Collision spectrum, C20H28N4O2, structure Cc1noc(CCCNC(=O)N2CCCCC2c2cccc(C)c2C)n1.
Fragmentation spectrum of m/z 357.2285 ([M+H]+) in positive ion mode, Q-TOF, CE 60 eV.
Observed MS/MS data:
# big peaks (over 30%)
105.0707 [C8H9+] / 119.0861 [C9H11+] / 133.0660
# mid-size peaks (5 to 30%)
77.0395 [C6H5+] / 79.0551 / 91.0550 [C7H7+] / 103.0552 [C8H7+] / 125.0717 [C6H9N2O+] / 130.0773 [C10H10+] / 131.0854 [C10H11+] / 143.0864 [C11H11+] / 145.1018 [C11H13+]
# small peaks (up to 5%)
97.0769 [C5H9N2+] / 129.0704 [C10H9+] / 158.1089 [C12H14+] / 183.1052 [C13H13N+]
